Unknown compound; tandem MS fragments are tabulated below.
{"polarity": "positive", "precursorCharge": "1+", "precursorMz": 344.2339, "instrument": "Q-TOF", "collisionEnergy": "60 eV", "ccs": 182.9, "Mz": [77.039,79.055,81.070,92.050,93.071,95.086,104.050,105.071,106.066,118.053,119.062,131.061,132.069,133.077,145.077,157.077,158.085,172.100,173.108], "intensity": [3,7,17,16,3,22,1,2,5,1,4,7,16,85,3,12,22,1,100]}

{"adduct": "[M+H]+", "neutral_mass": "343.2260", "precursor_ion": "C20H30N3O2+", "fragments": "173.108 C11H13N2+; 158.085 C10H10N2+; 157.077 C10H9N2+; 133.077 C8H9N2+; 132.069 C8H8N2+; 95.086 C7H11+; 92.050 C6H6N+; 81.070 C6H9+", "formula": "C20H29N3O2", "rdbe": "8", "smiles": "COC1CCCC(CC(=O)NC(C)(C)c2nc3ccccc3n2C)C1"}
